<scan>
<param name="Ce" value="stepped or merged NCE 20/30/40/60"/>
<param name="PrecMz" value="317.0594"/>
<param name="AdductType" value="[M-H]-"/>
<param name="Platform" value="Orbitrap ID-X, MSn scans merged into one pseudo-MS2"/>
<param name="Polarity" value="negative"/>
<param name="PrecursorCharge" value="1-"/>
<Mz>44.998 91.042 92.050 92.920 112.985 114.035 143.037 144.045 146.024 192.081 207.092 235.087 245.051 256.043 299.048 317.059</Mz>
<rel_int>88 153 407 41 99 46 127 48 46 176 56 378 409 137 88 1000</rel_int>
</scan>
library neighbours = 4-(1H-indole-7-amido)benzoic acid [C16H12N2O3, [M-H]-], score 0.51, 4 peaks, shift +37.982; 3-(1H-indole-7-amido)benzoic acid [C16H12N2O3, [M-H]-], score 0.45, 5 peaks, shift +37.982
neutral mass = 318.0674
formula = C15H14N2O4S
precursor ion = C15H13N2O4S-
fragments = 299.048 C15H11N2O3S-; 256.043 C14H10NO2S-; 144.045 C9H6NO-; 114.035 C8H4N-; 92.050 C6H6N-; 91.042 C6H5N-; 44.998 CHO2-
name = Belinostat
smiles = c1c(C=CC(=O)NO)cccc1S(=O)(=O)Nc1ccccc1
